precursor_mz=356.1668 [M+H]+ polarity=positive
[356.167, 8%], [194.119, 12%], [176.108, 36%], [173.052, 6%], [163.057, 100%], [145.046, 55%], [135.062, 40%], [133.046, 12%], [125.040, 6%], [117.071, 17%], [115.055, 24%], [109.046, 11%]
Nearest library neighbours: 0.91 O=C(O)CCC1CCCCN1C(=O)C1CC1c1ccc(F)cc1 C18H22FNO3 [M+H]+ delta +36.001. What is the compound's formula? C21H22FNO3. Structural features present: carboxylic acid, amide, benzene ring, aryl fluoride. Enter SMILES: O=C(O)CCC(Cc1ccccc1)NC(=O)C1CC1c1cccc(F)c1. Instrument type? Bruker timsTOF Pro 2. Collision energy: 20/40/60 eV combined. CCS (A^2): 186.9.
